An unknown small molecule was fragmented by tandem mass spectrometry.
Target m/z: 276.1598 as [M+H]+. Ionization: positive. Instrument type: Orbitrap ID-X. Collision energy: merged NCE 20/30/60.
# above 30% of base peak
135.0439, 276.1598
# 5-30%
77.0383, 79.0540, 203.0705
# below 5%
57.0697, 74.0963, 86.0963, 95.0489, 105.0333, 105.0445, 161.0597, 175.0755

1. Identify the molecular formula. C16H21NO3
2. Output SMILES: CC(C)CNC(=O)CCC=Cc1ccc2c(c1)OCO2
